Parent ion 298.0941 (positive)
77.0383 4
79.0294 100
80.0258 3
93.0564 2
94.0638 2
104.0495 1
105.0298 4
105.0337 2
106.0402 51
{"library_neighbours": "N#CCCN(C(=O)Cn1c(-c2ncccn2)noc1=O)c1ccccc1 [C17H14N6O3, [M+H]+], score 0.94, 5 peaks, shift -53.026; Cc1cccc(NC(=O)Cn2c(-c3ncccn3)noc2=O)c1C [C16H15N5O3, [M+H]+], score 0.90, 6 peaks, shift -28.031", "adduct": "[M+H]+", "formula": "C14H11N5O3", "fragments": "79.0294 C4H3N2+; 77.0383 C6H5+", "groups": "amide; benzene ring", "smiles": "O=C(Cn1c(-c2cnccn2)noc1=O)Nc1ccccc1", "name": "2-[5-oxo-3-(pyrazin-2-yl)-4,5-dihydro-1,2,4-oxadiazol-4-yl]-N-phenylacetamide", "instrument": "Bruker timsTOF Pro 2", "collision_energy": "60 eV", "ccs": "167.4"}
